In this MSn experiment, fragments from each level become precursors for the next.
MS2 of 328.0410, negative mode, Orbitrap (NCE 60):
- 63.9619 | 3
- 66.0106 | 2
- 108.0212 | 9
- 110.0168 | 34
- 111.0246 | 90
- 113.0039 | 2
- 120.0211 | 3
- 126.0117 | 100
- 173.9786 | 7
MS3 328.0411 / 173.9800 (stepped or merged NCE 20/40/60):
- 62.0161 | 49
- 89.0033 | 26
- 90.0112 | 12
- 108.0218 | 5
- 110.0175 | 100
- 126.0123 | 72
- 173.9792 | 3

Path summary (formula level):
C12H11FN3O5S-, minus C6H8N3O2 gives C6H3FO3S-
- How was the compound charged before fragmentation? [M-H]-
- Which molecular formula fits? C12H12FN3O5S
- Any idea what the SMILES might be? Cn1ccc(NS(=O)(=O)c2ccc(OCC(=O)O)c(F)c2)n1
